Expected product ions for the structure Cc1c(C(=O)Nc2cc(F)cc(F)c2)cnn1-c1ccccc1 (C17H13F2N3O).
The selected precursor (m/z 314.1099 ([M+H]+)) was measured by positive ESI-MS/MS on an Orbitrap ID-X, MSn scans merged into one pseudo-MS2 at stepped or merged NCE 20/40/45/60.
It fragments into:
- Strong (>30%): 314.110 [C17H14F2N3O+] 185.071 [C11H9N2O+] 118.065 159.092 [C10H11N2+] 77.038 [C6H5+]
- Medium (5-30%): 51.023 95.049 117.057 105.045 130.065 128.030 [C6H4F2N+] 91.054 89.038
- Weak (<5%): 116.049 103.054 132.081
